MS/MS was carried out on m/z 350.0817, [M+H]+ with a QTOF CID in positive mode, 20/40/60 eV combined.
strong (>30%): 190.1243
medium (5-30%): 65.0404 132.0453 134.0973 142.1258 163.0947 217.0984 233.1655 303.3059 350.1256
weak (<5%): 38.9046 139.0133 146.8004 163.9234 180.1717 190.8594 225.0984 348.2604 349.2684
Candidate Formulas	C10H14Cl2FN9 (+3.1 ppm), C15H15N3O5S (+3.4 ppm), C9H13F5N5O2P (+4.9 ppm), C12H19N3O5S2 (-6.3 ppm); 99 CHNOPSFCl formulas within 10 ppm
Formula	C15H15N3O5S
Fragments	132.0453 C8H6NO+
Smiles	Cn1cc(S(=O)(=O)N2CC(C(=O)O)c3ccccc32)cc1C(N)=O
